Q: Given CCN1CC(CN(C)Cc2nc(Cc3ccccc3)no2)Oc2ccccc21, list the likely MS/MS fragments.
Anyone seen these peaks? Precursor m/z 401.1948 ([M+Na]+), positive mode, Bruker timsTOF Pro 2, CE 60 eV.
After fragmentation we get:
{"m_z": [84.0813, 109.1038, 119.0869, 174.0859, 174.0925],
 "RelativeIntensity": [1000, 54, 51, 27, 75]}
